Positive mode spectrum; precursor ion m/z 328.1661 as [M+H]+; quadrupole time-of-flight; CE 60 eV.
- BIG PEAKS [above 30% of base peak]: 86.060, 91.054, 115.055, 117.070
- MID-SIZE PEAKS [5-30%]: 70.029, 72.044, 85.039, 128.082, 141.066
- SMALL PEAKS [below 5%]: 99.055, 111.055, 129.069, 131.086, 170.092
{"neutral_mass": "327.1583", "precursor_ion": "C18H22N3O3+", "fragments": "117.070 C9H9+, 115.055 C9H7+, 91.054 C7H7+", "formula": "C18H21N3O3", "groups": "amide; benzene ring; morpholine", "smiles": "Cc1nnc(C2CN(C(=O)CCC=Cc3ccccc3)CCO2)o1"}
